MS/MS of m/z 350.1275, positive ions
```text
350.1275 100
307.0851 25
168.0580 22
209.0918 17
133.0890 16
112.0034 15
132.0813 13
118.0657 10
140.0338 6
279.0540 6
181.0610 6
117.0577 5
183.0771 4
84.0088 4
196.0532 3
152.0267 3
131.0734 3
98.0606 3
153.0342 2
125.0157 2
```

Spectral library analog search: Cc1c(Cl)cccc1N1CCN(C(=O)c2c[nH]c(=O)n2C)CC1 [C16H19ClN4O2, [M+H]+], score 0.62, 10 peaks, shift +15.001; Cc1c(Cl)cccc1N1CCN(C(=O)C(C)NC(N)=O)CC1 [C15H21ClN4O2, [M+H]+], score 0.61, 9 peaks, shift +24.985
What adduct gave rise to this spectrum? [M+H]+
What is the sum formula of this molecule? C17H20ClN3O3
Precursor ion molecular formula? C17H21ClN3O3+
Note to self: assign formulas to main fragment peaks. 307.0851 C15H16ClN2O3+; 209.0918 C10H13N2O3+; 168.0580 C9H11ClN+
Which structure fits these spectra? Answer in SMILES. CCOc1cc(C(=O)N2CCN(c3cccc(Cl)c3C)CC2)on1
Instrument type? Bruker timsTOF Pro 2
Energy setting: stepped 20/40/60 eV
CCS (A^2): 188.9
